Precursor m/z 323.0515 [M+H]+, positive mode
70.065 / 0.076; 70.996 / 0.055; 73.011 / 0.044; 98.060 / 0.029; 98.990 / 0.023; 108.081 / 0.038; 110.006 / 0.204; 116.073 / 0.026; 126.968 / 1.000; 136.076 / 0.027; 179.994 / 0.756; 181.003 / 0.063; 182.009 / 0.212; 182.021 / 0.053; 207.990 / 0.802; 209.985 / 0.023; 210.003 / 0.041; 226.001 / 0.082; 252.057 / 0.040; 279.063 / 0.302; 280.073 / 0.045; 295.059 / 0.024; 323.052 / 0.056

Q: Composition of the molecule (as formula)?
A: C14H14N2O3S2
Q: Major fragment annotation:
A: 279.063 C13H15N2OS2+; 210.003 C9H8NOS2+; 207.990 C9H6NOS2+; 182.009 C8H8NS2+; 179.994 C8H6NS2+; 110.006 C5H4NS+; 70.065 C4H8N+
Q: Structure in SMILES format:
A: Cc1nc(-c2cccs2)sc1C(=O)N1CCCC1C(=O)O
Q: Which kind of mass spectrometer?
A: Bruker timsTOF Pro 2
Q: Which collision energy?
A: 40 eV
Q: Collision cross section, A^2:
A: 243.3
